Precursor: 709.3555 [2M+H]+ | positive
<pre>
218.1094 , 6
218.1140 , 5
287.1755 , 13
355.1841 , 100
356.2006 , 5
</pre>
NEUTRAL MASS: 354.1755
FORMULA: C18H24F2N2O3
FRAGMENTS: 287.1755 C17H23N2O2+
GROUPS: amide, benzene ring, pyrrolidine
SMILES: Cc1cc(C(=O)N2CCC(OC(F)F)C2)ccc1NC(=O)CC(C)C
INSTRUMENT: Bruker timsTOF Pro 2
COLLISION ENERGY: 20/40/60 eV combined
CCS: 247.2
